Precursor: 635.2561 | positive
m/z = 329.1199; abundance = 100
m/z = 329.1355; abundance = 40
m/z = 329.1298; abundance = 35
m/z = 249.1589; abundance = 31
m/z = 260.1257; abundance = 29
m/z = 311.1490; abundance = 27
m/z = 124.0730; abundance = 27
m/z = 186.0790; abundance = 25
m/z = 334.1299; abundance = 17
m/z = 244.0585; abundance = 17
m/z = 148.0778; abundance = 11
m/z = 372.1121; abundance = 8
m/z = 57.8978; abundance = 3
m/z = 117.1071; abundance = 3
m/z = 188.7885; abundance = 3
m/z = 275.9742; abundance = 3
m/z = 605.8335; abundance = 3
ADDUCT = [2M+Na]+
FORMULA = C14H18N4O4
RDBE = 8
GROUPS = ester; methoxy; benzene ring
SMILES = c1(C(=O)OC)ccc(OCc2nnnn2CCC)c(OC)c1
NAME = methyl 3-methoxy-4-[(1-propyl-1H-1,2,3,4-tetrazol-5-yl)methoxy]benzoate
INSTRUMENT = Bruker timsTOF Pro 2
COLLISION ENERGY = 40 eV
CCS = 249.8
